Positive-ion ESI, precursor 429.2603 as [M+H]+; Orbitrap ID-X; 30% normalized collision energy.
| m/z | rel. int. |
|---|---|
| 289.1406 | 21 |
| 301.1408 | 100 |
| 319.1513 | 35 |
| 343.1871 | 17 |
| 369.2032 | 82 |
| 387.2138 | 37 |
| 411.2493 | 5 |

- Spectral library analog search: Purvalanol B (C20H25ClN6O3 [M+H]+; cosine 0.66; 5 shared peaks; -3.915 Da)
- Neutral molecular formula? C22H32N6O3
- Peak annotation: 387.2138 C19H27N6O3+, 369.2032 C19H25N6O2+, 343.1871 C17H23N6O2+, 301.1408 C14H17N6O2+, 289.1406 C13H17N6O2+
- Annotated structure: CCc1cc(CC)n(-c2nc3c(c(=O)n(CC(=O)C(C)(C)C)c(=O)n3C)n2C(C)C)n1
- Any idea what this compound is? 8-(3,5-Diethylpyrazolyl)-1-(3,3-dimethyl-2-oxobutyl)-3-methyl-7-(methylethyl)-1,3,7-trihydropurine-2,6-dione
